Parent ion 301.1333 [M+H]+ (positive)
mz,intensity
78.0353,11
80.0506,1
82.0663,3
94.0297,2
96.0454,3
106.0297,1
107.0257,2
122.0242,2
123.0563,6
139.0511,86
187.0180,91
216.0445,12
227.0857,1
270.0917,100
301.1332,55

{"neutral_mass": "300.1256", "formula": "C12H20N4O3S", "fragments": "270.0917 C11H16N3O3S+; 216.0445 C7H10N3O3S+; 187.0180 C6H7N2O3S+; 123.0563 C6H7N2O+; 78.0353 C5H4N+", "smiles": "CNC1CCCN(S(=O)(=O)c2cc(C(N)=O)n(C)c2)C1", "instrument": "Bruker timsTOF Pro 2", "collision_energy": "20/40/60 eV combined", "ccs": "171.8"}
